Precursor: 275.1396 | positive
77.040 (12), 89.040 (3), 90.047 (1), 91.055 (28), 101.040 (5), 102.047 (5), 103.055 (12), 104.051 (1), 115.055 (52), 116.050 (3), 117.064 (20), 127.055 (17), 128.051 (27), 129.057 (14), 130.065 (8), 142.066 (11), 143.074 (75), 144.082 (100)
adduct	[M+H]+
neutral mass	274.1317
candidate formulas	C7H20ClFN6O2 (+1.1 ppm), C15H18N2O3 (+2.1 ppm), C14H23ClO3 (-4.6 ppm); 18 CHNOPSFCl formulas within 10 ppm
formula	C15H18N2O3
fragments	144.082 C10H10N+; 143.074 C10H9N+; 128.051 C9H6N+; 127.055 C10H7+; 115.055 C9H7+
smiles	COC(=O)C(C)NC(=O)Cn1cc(C)c2ccccc21
name	methyl (2S)-2-[2-(3-methyl-1H-indol-1-yl)acetamido]propanoate
instrument	Bruker timsTOF Pro 2
collision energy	60 eV
ccs	165.2
